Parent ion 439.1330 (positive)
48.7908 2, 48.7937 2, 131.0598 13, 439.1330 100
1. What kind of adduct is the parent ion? [M+H]+
2. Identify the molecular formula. C24H18N6OS
3. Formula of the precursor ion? C24H19N6OS+
4. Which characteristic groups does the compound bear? methoxy, thioether, benzene ring, pyridine, imidazole, pyrimidine
5. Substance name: 3-[({IMIDAZO[1,2-A]PYRIDIN-2-YL}METHYL)SULFANYL]-5-(4-METHOXYPHENYL)-[1,2,4]TRIAZOLO[4,3-C]QUINAZOLINE
6. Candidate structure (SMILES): COc1ccc(-c2nc3ccccc3c3nnc(SCc4cn5ccccc5n4)n23)cc1
7. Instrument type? Orbitrap ID-X
8. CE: NCE 20
